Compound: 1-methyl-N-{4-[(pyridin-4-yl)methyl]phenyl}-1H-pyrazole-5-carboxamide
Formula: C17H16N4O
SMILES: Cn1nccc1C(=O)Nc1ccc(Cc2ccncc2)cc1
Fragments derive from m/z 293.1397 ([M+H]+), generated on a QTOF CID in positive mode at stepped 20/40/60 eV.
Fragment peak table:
strong (>30%): 211.087 [C13H11N2O+] 293.140 [C17H17N4O+]
medium (5-30%): 83.060 [C4H7N2+] 109.040 [C5H5N2O+] 156.081 167.073 [C12H9N+] 168.080 [C12H10N+] 169.089 [C12H11N+] 183.092 [C12H11N2+]
weak (<5%): 79.042 [C5H5N+] 92.050 [C6H6N+] 93.057 [C6H7N+] 166.065 [C12H8N+] 181.076 [C12H9N2+] 182.084 [C12H10N2+] 210.079 [C13H10N2O+]
Ion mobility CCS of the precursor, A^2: 184.3
